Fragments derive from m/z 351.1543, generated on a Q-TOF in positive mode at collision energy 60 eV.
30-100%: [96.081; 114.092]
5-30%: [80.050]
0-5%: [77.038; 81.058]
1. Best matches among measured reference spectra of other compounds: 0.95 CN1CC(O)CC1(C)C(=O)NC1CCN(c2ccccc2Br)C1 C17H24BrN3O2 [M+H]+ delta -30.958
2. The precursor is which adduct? [M+Na]+
3. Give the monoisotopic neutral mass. 328.1648
4. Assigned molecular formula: C16H20N6O2
5. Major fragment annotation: 114.092 C6H12NO+; 96.081 C6H10N+; 80.050 C5H6N+
6. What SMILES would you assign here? CN1CC(O)CC1(C)c1nc(-c2cnn3c(C)cc(C)nc23)no1
